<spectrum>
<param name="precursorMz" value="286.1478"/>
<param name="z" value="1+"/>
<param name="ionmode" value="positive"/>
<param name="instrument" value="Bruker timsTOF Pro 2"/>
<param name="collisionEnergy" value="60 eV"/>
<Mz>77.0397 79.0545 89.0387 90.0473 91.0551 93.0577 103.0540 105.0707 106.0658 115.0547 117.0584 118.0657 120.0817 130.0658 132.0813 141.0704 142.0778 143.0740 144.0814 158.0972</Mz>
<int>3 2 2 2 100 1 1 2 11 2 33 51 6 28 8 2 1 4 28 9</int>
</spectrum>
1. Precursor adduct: [M+H]+
2. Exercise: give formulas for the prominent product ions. 144.0814 C10H10N+; 130.0658 C9H8N+; 118.0657 C8H8N+; 117.0584 C8H7N+; 91.0551 C7H7+
3. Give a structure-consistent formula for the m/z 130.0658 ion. C9H8N+
4. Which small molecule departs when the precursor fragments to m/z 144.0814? C4H14O3S
5. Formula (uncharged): C14H23NO3S
6. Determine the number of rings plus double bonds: 4
7. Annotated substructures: methoxy; aniline nitrogen; benzene ring
8. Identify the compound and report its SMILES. CCCC(CNc1ccccc1CS(C)(=O)=O)OC
9. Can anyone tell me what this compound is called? 2-(methanesulfonylmethyl)-N-(2-methoxypentyl)aniline
